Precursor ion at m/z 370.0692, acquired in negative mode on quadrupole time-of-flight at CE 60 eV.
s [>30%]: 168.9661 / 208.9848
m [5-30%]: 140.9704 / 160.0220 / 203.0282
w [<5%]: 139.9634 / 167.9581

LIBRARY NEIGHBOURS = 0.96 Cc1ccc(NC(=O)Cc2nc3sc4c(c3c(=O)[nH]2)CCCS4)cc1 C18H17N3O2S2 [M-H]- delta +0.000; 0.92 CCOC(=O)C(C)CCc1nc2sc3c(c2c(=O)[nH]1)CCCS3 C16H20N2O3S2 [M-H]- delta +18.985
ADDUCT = [M-H]-
FORMULA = C18H17N3O2S2
SMILES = Cc1cccc(NC(=O)Cc2nc3sc4c(c3c(=O)[nH]2)CCCS4)c1
